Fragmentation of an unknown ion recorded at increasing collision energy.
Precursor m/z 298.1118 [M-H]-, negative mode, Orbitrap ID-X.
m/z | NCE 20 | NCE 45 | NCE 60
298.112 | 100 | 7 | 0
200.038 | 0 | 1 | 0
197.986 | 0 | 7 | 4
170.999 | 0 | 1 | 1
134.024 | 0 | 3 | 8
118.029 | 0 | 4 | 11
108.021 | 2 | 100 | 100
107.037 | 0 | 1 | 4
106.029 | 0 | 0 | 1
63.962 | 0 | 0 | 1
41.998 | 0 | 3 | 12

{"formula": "C14H21NO4S", "smiles": "CCOc1ccc(S(=O)(=O)NC(=O)CC(C)(C)C)cc1"}
